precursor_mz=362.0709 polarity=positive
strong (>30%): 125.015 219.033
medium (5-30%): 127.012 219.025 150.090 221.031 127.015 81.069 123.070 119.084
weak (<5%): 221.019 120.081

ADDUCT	[M+H-CH3OH]+
FORMULA	C18H20ClN3O3S
FRAGMENTS	219.033 C11H8ClN2O+, 125.015 C7H6Cl+, 81.069 C6H9+
SMILES	COC(=O)C1(NC(=O)c2cnn(Cc3ccccc3Cl)c2)CCSCC1
NAME	methyl 4-{1-[(2-chlorophenyl)methyl]-1H-pyrazole-4-amido}thiane-4-carboxylate
INSTRUMENT	Bruker timsTOF Pro 2
COLLISION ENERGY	40 eV
CCS	186.1
